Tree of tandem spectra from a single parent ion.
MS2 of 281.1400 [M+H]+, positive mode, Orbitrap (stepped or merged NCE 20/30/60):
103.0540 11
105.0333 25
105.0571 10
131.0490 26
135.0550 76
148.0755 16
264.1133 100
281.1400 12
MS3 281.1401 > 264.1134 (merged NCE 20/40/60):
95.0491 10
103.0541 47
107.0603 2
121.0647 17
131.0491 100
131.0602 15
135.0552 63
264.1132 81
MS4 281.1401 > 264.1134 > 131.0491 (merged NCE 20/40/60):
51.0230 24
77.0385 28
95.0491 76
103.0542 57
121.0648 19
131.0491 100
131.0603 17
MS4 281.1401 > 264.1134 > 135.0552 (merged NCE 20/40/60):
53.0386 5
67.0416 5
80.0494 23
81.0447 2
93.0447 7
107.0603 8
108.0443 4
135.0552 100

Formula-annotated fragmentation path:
C16H17N4O+ -(H3N)-> C16H14N3O+ -(C7H7N3)-> C9H7O+
- What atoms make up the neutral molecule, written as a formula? C16H16N4O
- Compound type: Organoheterocyclic compounds / Pyrrolopyridines
- Give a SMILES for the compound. CC(N)c1ccc(C(=O)Nc2ccnc3[nH]ccc23)cc1
